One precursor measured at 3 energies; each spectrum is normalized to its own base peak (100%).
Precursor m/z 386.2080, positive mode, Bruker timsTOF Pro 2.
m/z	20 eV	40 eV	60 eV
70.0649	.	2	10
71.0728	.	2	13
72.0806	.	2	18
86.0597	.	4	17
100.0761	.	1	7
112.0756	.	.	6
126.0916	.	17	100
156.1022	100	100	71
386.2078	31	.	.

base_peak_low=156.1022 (C8H14NO2+); base_peak_high=126.0916 (C7H12NO+)
{"adduct": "[M+H]+", "fragments": "156.1022 C8H14NO2+, 126.0916 C7H12NO+, 86.0597 C4H8NO+, 72.0806 C4H10N+, 71.0728 C4H9N+", "formula": "C21H27N3O4", "smiles": "O=C(CN1CCOC2(CCOC2)C1)N1c2ccccc2NC(=O)C12CCCC2"}
